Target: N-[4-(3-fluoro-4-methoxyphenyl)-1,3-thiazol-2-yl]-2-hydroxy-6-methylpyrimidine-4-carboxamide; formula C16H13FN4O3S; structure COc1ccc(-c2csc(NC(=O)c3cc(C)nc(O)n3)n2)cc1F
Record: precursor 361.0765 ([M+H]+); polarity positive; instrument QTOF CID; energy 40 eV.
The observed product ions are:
109.041; 110 / 111.056; 270 / 137.035; 47 / 168.005; 78 / 183.028; 63 / 210.026; 54 (C9H7FN2OS+) / 225.050; 217 (C10H10FN2OS+) / 236.006; 224 / 251.029; 999 (C11H8FN2O2S+) / 290.077; 83 / 344.051; 119 (C16H11FN3O3S+)
CCS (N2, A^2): 188.2
